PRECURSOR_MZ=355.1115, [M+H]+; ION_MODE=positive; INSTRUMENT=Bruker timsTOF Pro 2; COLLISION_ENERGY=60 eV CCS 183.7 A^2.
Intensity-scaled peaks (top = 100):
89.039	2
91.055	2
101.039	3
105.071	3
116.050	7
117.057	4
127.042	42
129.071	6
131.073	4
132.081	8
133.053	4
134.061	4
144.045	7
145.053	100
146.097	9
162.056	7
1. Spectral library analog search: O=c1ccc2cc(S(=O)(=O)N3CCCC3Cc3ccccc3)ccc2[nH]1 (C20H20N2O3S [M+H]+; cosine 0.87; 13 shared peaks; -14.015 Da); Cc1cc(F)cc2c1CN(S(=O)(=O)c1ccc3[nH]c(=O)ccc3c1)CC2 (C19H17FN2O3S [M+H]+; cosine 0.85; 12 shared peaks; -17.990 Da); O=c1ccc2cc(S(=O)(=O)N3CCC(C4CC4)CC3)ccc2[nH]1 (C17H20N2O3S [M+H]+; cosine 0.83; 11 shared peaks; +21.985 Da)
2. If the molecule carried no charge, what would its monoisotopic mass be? 354.1038
3. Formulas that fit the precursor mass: C19H18N2O3S (+1.2 ppm), C15H22F3O2PS (+3.4 ppm), C11H22F3O7P (-3.7 ppm), C15H20ClN4O2P (+8.4 ppm), C16H19F5OS (-9.8 ppm); 109 CHNOPSFCl formulas within 10 ppm
4. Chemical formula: C19H18N2O3S
5. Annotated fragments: 146.097 C10H12N+, 145.053 C9H7NO+, 144.045 C9H6NO+, 132.081 C9H10N+, 131.073 C9H9N+, 129.071 C10H9+, 117.057 C8H7N+, 116.050 C8H6N+
6. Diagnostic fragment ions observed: 91.055 = benzyl/tropylium
7. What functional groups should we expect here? sulfonamide; benzene ring; pyridine
8. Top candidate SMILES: CC1c2ccccc2CCN1S(=O)(=O)c1ccc2[nH]c(=O)ccc2c1
